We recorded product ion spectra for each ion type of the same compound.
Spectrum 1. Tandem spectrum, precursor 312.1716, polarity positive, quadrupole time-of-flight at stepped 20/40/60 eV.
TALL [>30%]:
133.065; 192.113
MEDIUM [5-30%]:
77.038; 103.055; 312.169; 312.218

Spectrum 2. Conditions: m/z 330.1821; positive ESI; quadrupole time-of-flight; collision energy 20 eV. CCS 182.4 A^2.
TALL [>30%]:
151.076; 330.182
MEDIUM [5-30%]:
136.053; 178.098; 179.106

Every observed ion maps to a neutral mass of 329.1749 from 312.1716 as [M+H-H2O]+; 329.1748 from 330.1821 as [M+H]+.
1. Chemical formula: C18H23N3O3
2. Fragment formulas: from the [M+H]+ precursor, 178.098 C9H12N3O+; 151.076 C9H11O2+
3. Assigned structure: O1CCN(c2ccc(NCc3cccc(OC)c3OC)nc2)CC1
